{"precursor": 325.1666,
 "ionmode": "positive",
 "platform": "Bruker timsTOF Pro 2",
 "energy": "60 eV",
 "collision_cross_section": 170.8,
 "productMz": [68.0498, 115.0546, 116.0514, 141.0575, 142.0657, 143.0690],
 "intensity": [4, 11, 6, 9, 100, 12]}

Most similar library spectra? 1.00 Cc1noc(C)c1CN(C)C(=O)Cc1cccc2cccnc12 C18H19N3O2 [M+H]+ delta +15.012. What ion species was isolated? [M+H]+. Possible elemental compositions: C10H22ClFN8O (+1.3 ppm), C18H20N4O2 (+2.2 ppm), C13H20F4N4O (+6.2 ppm), C13H18F2N8 (-9.0 ppm); 34 CHNOPSFCl formulas within 10 ppm. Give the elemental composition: C18H20N4O2. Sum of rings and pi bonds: 11. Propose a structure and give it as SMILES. Cc1noc(C)c1CN(C)C(=O)NCc1cccc2cccnc12.
